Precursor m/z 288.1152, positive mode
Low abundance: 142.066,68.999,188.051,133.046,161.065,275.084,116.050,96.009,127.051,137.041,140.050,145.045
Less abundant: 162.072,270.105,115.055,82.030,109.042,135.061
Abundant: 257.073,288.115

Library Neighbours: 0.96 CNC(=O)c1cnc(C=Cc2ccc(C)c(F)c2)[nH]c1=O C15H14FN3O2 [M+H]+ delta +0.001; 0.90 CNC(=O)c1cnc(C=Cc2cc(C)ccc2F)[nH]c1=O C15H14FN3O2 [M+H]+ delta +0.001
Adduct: [M+H]+
Formula: C15H14FN3O2
Fragments: 270.105 C15H13FN3O+, 257.073 C14H10FN2O2+, 135.061 C9H8F+
Neutral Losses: H2O (water) to 270.105, CH5N (methylamine) to 257.073
Smiles: CNC(=O)c1cnc(C=Cc2ccc(F)c(C)c2)[nH]c1=O
Name: 2-[2-(4-fluoro-3-methylphenyl)ethenyl]-N-methyl-6-oxo-1,6-dihydropyrimidine-5-carboxamide
Instrument: Bruker timsTOF Pro 2
Collision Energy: 20/40/60 eV combined
Ccs: 171.7
